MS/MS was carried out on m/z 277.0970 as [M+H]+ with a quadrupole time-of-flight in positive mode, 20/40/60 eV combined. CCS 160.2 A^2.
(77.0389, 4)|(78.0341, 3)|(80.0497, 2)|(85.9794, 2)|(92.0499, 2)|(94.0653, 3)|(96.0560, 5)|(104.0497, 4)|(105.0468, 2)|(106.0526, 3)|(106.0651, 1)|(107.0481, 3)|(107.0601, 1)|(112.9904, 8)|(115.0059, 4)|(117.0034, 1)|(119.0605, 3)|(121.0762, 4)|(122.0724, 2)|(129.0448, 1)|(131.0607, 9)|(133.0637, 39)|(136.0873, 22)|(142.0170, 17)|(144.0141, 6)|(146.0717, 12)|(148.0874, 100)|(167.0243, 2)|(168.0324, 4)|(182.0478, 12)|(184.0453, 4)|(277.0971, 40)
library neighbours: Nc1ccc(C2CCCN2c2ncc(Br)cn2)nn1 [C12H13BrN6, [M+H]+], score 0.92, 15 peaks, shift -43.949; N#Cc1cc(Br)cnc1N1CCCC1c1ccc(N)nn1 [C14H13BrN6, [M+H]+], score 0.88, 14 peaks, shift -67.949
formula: C12H13ClN6
smiles: Nc1ccc(C2CCCN2c2ncc(Cl)cn2)nn1
name: 6-[1-(5-chloropyrimidin-2-yl)pyrrolidin-2-yl]pyridazin-3-amine
